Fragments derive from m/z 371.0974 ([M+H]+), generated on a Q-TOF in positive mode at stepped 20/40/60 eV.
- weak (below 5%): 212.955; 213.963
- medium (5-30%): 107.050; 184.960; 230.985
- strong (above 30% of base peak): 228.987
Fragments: 228.987 C9H10BrO2+; 184.960 C7H6BrO+; 107.050 C7H7O+
Formula: C16H23BrN2O3
Smiles: c1c(CNC2CCN(C(C)=O)CC2)c(Br)cc(OC)c1OC
Name: 1-(4-{[(2-bromo-4,5-dimethoxyphenyl)methyl]amino}piperidin-1-yl)ethan-1-one
